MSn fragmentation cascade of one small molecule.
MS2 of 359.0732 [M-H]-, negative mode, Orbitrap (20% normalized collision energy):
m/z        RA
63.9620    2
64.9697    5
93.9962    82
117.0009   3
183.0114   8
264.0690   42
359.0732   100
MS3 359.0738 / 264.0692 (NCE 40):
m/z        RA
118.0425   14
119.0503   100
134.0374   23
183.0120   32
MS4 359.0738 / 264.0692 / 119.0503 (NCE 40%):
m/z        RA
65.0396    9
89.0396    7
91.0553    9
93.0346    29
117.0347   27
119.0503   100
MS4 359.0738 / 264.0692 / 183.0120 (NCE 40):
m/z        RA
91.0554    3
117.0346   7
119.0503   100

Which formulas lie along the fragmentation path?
C14H19N2O5S2-, minus CH5NO2S gives C13H14NO3S-, minus C5H7NO2S gives C8H7O-
C14H19N2O5S2-, minus CH5NO2S gives C13H14NO3S-, minus C5H7N gives C8H7O3S-
FORMULA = C14H20N2O5S2
SMILES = c1ccc2c(c1S(=O)(=O)N1CCC(S(=O)(=O)NC)CC1)OCC2
